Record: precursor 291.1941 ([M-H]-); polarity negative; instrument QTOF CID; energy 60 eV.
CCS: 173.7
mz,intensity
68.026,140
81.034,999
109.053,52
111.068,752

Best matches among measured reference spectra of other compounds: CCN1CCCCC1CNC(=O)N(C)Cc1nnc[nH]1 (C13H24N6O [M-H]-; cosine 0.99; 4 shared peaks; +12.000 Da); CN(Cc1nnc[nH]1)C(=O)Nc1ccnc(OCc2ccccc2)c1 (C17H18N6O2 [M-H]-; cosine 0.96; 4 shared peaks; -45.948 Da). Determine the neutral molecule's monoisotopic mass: 292.2012. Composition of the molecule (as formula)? C14H24N6O. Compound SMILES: C=C(C)CN1CCC(NC(=O)N(C)Cc2nnc[nH]2)CC1. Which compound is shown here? 3-methyl-1-[1-(2-methylprop-2-en-1-yl)piperidin-4-yl]-3-[(4H-1,2,4-triazol-3-yl)methyl]urea.
